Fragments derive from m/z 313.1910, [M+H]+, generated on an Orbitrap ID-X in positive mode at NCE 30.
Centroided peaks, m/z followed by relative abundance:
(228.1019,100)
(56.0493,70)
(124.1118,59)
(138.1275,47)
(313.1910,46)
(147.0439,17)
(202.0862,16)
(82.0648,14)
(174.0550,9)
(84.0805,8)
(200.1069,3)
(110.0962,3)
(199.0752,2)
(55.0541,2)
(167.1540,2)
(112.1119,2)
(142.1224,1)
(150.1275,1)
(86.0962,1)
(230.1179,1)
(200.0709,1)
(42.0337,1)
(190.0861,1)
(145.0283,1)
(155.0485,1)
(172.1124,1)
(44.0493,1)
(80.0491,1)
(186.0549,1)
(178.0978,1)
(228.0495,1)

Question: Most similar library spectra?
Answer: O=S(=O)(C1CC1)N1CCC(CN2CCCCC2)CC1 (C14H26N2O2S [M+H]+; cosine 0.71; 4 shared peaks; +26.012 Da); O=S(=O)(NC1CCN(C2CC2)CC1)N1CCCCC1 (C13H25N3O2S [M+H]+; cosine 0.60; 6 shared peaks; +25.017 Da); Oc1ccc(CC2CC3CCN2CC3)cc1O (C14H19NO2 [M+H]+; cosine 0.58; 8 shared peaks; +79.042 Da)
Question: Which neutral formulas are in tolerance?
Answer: C19H24N2O2 (-0.2 ppm), C10H26FN6O2P (-0.5 ppm), C12H24N8S (-2.4 ppm), C14H24F4N2O (+4.0 ppm); 13 CHNOPSFCl formulas within 5 ppm
Question: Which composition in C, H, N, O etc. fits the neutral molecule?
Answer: C19H24N2O2
Question: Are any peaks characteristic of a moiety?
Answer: 84.0805 = tetrahydropyridinium (piperidine type)
Question: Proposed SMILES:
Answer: O=c1cc(N2CCC(N3CCCCC3)CC2)c2ccccc2o1
